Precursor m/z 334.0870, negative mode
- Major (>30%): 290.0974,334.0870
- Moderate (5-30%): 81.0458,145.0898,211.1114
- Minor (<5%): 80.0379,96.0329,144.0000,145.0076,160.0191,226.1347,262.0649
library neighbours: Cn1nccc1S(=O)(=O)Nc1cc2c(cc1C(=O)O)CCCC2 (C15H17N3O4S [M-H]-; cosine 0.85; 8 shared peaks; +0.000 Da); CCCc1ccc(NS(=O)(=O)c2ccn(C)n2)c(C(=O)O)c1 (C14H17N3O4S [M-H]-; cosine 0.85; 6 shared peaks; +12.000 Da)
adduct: [M-H]-
formula: C15H17N3O4S
smiles: Cn1cnc(S(=O)(=O)Nc2cc3c(cc2C(=O)O)CCCC3)c1
instrument: Bruker timsTOF Pro 2
collision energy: stepped 20/40/60 eV
ccs: 174.2
